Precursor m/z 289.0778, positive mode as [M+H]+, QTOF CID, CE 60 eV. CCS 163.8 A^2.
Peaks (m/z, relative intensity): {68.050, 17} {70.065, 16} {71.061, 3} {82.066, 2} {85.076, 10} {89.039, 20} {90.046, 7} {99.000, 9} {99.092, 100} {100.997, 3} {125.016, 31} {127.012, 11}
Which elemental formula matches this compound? C12H17ClN2O2S. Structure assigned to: 1-(4-chloro-2-methylbenzenesulfonyl)-1,4-diazepane. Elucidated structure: Cc1cc(Cl)ccc1S(=O)(=O)N1CCCNCC1.
